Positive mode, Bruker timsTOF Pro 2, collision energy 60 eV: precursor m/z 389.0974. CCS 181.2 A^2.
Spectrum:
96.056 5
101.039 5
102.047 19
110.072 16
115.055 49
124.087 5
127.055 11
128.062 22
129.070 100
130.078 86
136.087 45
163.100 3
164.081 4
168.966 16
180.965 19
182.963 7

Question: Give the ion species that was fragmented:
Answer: [M+H]+
Question: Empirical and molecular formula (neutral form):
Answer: C18H21BrN4O
Question: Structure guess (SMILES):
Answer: Cc1nnc2n1CC(C(=O)NCC1(c3ccccc3Br)CC1)CC2
Question: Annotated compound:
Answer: N-{[1-(2-bromophenyl)cyclopropyl]methyl}-3-methyl-5H,6H,7H,8H-[1,2,4]triazolo[4,3-a]pyridine-6-carboxamide
